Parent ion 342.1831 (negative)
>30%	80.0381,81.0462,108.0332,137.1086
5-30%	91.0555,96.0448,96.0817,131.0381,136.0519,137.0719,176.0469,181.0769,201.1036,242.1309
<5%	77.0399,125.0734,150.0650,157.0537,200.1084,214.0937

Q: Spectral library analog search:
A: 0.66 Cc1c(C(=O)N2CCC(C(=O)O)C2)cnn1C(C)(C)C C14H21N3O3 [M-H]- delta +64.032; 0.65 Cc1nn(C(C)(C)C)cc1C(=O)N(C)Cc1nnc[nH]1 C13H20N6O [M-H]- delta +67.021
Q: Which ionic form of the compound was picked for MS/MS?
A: [M-H]-
Q: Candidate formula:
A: C19H25N3O3
Q: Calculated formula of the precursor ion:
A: C19H24N3O3-
Q: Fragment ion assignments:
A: 242.1309 C14H16N3O-; 201.1036 C12H13N2O-; 176.0469 C8H6N3O2-; 137.1086 C8H13N2-; 108.0332 C5H4N2O-; 91.0555 C7H7-; 81.0462 C4H5N2-; 80.0381 C4H4N2-
Q: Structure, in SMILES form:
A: Cc1nn(C(C)(C)C)cc1C(=O)N(Cc1ccccc1)C(C)C(=O)O
Q: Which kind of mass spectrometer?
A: Bruker timsTOF Pro 2
Q: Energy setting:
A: 60 eV
Q: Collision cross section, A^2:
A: 191.1
